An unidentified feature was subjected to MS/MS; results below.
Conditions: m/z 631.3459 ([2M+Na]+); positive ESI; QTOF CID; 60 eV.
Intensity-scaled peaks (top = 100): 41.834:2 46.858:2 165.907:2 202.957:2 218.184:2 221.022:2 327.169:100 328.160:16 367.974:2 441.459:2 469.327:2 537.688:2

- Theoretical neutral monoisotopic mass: 304.1787
- Neutral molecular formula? C17H24N2O3
- What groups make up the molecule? urea; benzene ring; pyrrolidine
- Structure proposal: CC(C)OC1CCN(C(=O)NC2CCOc3ccccc32)C1
